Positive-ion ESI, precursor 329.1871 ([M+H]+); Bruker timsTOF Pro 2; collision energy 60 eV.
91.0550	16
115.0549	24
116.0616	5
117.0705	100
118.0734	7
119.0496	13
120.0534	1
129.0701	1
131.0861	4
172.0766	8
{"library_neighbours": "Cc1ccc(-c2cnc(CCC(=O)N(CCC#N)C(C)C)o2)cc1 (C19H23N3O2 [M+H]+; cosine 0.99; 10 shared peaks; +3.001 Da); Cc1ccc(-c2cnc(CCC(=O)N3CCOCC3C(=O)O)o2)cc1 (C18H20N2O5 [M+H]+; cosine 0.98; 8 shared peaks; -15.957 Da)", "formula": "C19H24N2O3", "precursor_ion": "C19H25N2O3+", "fragments": "172.0766 C11H10NO+, 91.0550 C7H7+", "smiles": "Cc1ccc(-c2cnc(CCC(=O)N3CC(C)OCC3C)o2)cc1"}
